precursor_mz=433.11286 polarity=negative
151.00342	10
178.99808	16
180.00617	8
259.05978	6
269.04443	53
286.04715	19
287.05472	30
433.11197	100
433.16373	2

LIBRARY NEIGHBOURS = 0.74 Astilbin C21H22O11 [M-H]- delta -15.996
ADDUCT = [M-H]-
FORMULA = C21H22O10
NP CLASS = Shikimates and Phenylpropanoids > Flavonoids
SMILES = CC1OC(OC2C(=O)c3c(O)cc(O)cc3OC2c2ccc(O)cc2)C(O)C(O)C1O
NAME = Engeletin
REPORTED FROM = Vitis vinifera, Smilax glabra, Smilax china, among others
INSTRUMENT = Orbitrap ID-X
COLLISION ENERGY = 20% (normalized)
